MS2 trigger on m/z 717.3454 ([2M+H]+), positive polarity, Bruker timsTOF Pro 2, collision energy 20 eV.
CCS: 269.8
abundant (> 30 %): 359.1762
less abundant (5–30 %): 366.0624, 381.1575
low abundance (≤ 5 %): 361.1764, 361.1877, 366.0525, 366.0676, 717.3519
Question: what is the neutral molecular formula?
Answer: C20H23FN2O3
